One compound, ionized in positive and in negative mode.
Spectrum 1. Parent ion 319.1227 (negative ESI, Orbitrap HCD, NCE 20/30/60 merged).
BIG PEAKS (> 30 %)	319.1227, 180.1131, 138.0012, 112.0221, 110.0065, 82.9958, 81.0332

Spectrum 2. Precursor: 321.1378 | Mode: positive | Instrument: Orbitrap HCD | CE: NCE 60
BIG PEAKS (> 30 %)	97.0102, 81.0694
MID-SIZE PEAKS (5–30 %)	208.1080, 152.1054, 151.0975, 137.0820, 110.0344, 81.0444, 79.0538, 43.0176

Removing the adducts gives 320.1300 from 319.1227 as [M-H]-, 320.1305 from 321.1378 as [M+H]+.
FORMULA	C15H20N4O2S
FRAGMENTS	from the [M+H]+ precursor, 152.1054 C7H12N4+; 97.0102 C5H5S+; 81.0694 C6H9+; 79.0538 C6H7+; 43.0176 C2H3O+
SMILES	n1cc(NC(=O)NCc2cccs2)cn1CC1CCCCO1
